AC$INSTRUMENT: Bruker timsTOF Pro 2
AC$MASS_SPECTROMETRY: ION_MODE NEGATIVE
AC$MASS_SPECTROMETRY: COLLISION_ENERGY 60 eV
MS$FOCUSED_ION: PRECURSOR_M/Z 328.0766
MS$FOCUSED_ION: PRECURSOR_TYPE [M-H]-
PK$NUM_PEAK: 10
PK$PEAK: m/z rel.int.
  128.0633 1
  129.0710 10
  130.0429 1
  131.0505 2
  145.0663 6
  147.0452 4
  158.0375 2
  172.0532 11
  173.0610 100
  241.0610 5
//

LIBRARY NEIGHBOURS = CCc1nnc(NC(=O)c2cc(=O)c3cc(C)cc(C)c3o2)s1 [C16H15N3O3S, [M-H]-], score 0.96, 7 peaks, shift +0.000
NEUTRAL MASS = 329.0834
FORMULA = C16H15N3O3S
FRAGMENTS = 173.0610 C11H9O2-, 145.0663 C10H9O-, 129.0710 C10H9-
SMILES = CCc1nnc(NC(=O)c2cc(=O)c3c(C)cc(C)cc3o2)s1
